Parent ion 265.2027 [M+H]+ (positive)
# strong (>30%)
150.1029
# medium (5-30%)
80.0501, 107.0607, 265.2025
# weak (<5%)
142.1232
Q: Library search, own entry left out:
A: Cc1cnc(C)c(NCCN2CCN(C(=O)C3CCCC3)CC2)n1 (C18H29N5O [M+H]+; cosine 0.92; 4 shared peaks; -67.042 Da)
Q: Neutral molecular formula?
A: C14H24N4O
Q: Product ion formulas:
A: 150.1029 C8H12N3+, 107.0607 C6H7N2+, 80.0501 C5H6N+
Q: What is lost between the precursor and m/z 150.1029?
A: C6H13NO
Q: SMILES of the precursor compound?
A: Cc1ncc(C)nc1NCCN1CCOC(C)(C)C1
Q: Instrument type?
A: Bruker timsTOF Pro 2
Q: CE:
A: stepped 20/40/60 eV
Q: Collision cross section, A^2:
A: 160.5
